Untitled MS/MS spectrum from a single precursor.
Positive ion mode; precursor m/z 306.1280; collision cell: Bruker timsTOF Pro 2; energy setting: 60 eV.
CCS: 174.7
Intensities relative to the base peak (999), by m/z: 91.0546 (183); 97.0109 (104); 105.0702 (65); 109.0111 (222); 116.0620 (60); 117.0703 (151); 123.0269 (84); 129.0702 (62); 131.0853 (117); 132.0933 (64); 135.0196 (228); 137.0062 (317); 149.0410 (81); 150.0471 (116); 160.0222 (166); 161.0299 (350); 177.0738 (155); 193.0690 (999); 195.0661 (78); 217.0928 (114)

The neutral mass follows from [M+H]+ as 306.1280 - 1.0073 = 305.1207 Da.
Candidate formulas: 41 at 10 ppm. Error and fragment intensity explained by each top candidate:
C12H20FN3O3S -0.7 ppm, 71%
C15H19N3O2S +3.0 ppm, 96%
C8H16FN9OS +8.1 ppm, 92%
Best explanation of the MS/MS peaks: C15H19N3O2S (+3.0 ppm, RDBE 8).
Fragment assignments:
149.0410 C9H9S+, loss of C6H11N3O2
123.0269 C7H7S+, loss of C8H13N3O2
109.0111 C6H5S+, loss of C9H15N3O2
97.0109 C5H5S+, loss of C10H15N3O2
Identification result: 2-[5-(5,5-dimethyl-4,5,6,7-tetrahydro-1-benzothiophen-2-yl)-1,2,4-oxadiazol-3-yl]-N-methylacetamide (C15H19N3O2S) with SMILES CNC(=O)Cc1noc(-c2cc3c(s2)CCC(C)(C)C3)n1.
